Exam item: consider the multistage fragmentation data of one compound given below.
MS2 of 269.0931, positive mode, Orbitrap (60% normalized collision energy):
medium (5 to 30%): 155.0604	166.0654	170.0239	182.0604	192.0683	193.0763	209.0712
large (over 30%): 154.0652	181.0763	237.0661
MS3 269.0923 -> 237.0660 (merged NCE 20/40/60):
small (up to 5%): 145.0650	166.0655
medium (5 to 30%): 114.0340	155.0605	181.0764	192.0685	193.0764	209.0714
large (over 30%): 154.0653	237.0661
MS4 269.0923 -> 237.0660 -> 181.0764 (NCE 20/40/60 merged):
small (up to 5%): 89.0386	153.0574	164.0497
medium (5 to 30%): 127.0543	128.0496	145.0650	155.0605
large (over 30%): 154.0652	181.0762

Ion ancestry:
C15H13N2O3+ -(CH4O)-> C14H9N2O2+ -(C2O2)-> C12H9N2+
State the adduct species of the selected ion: [M+H]+. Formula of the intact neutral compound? C15H12N2O3. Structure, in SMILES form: C(=O)(OC)c1[nH]c(=O)c2ccccc2c1-c1ccc[nH]1.
